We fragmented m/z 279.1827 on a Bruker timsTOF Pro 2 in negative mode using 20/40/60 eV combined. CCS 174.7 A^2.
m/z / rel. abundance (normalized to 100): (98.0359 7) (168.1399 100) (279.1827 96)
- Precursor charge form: [M-H]-
- How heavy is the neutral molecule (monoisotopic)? 280.1899
- What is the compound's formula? C14H24N4O2
- For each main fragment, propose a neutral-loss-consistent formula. 168.1399 C10H18NO-, 98.0359 C3H4N3O-
- Identify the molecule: 3,3,5-trimethyl-N-[(4-methyl-5-oxo-4,5-dihydro-1H-1,2,4-triazol-3-yl)methyl]cyclohexane-1-carboxamide
- Proposed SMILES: C1C(C)CC(C(=O)NCc2n[nH]c(=O)n2C)CC1(C)C
